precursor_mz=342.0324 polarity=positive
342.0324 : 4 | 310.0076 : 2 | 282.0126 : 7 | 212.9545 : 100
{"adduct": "[M+H]+", "neutral_mass": "341.0263", "formula": "C14H16BrNO4", "fragments": "282.0126 C12H13BrNO2+, 212.9545 C8H6BrO2+", "smiles": "COC(=O)C1CCCN1C(=O)c1ccc(OC)c(Br)c1", "instrument": "Orbitrap ID-X", "collision_energy": "NCE 20%"}
